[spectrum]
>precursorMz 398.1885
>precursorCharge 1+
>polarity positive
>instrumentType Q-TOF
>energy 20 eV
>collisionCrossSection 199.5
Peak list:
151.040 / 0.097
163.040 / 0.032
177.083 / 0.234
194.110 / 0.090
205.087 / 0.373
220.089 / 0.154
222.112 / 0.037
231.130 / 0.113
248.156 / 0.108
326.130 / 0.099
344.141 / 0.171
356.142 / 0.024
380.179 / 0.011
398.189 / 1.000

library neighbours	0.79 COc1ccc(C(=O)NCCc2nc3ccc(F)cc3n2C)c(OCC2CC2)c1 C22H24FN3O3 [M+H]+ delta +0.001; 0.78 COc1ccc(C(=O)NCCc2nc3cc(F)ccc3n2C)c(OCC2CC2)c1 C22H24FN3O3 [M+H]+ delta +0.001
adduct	[M+H]+
neutral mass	397.1802
formula	C22H24FN3O3
smiles	COc1ccc(C(=O)NCCc2nc3c(F)cccc3n2C)c(OCC2CC2)c1
